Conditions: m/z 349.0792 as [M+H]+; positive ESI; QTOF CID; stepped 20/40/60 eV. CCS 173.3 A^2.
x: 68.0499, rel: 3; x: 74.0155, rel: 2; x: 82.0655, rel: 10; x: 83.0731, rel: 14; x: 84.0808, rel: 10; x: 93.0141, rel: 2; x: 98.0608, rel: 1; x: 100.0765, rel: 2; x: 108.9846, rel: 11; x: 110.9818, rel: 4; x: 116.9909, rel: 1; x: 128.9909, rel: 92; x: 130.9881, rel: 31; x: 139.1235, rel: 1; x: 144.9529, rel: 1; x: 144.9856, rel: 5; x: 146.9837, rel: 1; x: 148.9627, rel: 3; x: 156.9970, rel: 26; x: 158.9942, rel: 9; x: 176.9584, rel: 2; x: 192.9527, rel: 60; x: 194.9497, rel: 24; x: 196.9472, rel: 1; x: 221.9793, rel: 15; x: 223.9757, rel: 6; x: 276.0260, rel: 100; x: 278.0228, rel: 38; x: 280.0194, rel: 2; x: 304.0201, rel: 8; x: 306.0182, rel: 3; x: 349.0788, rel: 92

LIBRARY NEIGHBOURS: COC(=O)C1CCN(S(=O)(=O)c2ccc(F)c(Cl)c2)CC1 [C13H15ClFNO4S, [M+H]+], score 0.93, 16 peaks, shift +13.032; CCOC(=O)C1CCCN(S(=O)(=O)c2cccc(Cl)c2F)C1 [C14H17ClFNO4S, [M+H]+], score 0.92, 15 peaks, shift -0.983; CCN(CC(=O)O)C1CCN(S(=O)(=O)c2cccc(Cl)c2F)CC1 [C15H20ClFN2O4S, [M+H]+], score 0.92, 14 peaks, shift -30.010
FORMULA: C14H18ClFN2O3S
PRECURSOR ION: C14H19ClFN2O3S+
FRAGMENTS: 276.0260 C11H12ClFNO2S+; 192.9527 C6H3ClFO2S+; 128.9909 C6H3ClF+
SMILES: C(=O)(C1CCCN(S(=O)(=O)c2cccc(Cl)c2F)C1)N(C)C
